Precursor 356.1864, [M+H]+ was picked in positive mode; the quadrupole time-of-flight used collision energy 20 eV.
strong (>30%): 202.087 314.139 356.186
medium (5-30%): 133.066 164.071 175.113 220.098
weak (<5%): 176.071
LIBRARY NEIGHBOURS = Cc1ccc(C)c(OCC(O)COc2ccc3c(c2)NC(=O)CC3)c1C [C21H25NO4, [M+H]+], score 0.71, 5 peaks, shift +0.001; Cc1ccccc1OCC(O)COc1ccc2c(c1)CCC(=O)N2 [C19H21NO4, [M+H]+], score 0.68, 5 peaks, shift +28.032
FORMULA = C21H25NO4
SMILES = CC(C)c1ccccc1OCC(O)COc1ccc2c(c1)NC(=O)CC2
NAME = 7-{2-hydroxy-3-[2-(propan-2-yl)phenoxy]propoxy}-1,2,3,4-tetrahydroquinolin-2-one
